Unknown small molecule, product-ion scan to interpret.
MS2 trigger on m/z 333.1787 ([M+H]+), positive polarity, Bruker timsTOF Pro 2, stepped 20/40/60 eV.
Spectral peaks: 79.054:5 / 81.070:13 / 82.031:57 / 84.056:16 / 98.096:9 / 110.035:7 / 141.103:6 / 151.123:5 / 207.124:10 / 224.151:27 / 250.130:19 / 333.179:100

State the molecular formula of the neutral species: C14H20N8O2. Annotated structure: Cn1nncc1C(=O)NC1CCCCC1NC(=O)c1cnnn1C.
